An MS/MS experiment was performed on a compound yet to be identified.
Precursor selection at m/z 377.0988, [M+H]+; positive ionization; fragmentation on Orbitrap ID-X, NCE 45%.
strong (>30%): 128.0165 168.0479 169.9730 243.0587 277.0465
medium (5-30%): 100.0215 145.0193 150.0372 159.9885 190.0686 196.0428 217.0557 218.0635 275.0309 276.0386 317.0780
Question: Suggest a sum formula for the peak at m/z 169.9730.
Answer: C6H4NOS2+
Question: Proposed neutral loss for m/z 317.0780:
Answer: C2H4O2
Question: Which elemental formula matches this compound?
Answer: C18H20N2O3S2
Question: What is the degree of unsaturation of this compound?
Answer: 10
Question: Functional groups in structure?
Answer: ester; methoxy; thioether; benzene ring; pyrimidine
Question: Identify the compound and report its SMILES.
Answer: CCC(Sc1nc2c(c(=O)n1-c1ccc(C)cc1)SCC2)C(=O)OC
